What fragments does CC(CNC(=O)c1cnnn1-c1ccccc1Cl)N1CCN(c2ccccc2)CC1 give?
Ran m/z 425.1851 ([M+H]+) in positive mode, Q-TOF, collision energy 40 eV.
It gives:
**>30%** 178.006
**5-30%** 120.082, 127.087, 132.082, 150.012, 152.027, 160.100, 163.124, 189.139, 203.155, 235.064, 246.162
Collision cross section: 197.3
